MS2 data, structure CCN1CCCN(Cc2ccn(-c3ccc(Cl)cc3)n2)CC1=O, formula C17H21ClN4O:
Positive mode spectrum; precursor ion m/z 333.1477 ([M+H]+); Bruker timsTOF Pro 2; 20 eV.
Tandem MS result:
333.1479 50
305.1535 46
248.0956 43
234.0798 46
220.0648 6
191.0379 100
98.0974 2
86.0970 9
72.0814 6
